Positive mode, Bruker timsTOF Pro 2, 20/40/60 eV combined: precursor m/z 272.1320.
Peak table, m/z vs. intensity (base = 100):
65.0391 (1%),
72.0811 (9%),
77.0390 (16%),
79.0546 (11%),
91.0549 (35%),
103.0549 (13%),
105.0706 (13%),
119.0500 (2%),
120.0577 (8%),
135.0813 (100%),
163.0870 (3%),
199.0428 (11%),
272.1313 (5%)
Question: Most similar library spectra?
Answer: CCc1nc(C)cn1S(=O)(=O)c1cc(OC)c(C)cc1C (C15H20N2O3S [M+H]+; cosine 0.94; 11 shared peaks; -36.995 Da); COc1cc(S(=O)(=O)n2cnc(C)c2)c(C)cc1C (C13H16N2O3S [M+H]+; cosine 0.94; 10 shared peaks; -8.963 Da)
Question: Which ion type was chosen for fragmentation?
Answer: [M+H]+
Question: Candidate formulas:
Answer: C13H21NO3S (+1.9 ppm), C9H20F2N3O2P (-5.2 ppm), C7H22N5O2PS (+5.7 ppm); 15 CHNOPSFCl formulas within 10 ppm
Question: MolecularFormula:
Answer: C13H21NO3S
Question: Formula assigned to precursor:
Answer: C13H22NO3S+
Question: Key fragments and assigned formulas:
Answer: 135.0813 C9H11O+; 105.0706 C8H9+; 103.0549 C8H7+; 91.0549 C7H7+; 77.0390 C6H5+
Question: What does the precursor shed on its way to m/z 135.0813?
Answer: C4H11NO2S
Question: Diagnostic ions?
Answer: 77.0390 = phenyl
Question: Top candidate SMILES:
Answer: c1(C)cc(C)c(S(=O)(=O)N(CC)CC)cc1OC
